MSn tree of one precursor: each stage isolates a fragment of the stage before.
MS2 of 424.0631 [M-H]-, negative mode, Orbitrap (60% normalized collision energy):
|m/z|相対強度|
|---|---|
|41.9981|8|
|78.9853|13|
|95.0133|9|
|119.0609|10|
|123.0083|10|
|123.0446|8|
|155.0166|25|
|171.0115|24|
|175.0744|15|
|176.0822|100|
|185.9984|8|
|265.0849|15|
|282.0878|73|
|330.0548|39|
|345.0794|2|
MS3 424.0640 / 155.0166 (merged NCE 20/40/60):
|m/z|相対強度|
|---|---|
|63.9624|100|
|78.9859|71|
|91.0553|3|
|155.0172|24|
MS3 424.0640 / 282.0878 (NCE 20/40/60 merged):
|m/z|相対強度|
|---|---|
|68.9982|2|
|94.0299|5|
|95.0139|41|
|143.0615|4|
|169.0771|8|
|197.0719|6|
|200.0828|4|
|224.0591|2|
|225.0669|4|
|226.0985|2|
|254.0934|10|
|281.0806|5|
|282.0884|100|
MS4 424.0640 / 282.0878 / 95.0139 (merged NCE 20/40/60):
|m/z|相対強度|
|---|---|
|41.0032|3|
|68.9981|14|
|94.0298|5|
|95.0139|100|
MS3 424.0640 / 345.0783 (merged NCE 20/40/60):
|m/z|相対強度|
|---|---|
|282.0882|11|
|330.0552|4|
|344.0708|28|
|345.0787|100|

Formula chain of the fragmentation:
C17H18N3O6S2-, minus C10H11N3O4S gives C7H7O2S-
C17H18N3O6S2-, minus CH3O2S gives C16H15N3O4S-
1. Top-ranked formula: C17H19N3O6S2
2. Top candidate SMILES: c12ccc(NS(=O)(=O)c3cc(S(C)(=O)=O)ccc3OC)cc1CN(C)C(=O)N2
